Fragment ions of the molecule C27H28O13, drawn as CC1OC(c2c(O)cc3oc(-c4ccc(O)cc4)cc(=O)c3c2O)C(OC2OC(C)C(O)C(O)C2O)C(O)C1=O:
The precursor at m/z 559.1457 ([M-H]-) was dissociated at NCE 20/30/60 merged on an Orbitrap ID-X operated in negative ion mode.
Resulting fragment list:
m/z = 57.0344 59.0136 73.0293 85.0294 117.0346 161.0243 202.9982 269.0443 281.0441 282.0519 293.0443 295.0597 297.0390 309.0389 321.0386 322.0465 351.0474 351.0863 395.0752 559.1435
RelativeIntensity = 6 23 4 4 6 5 9 28 25 9 16 27 7 9 41 8 5 6 100 4
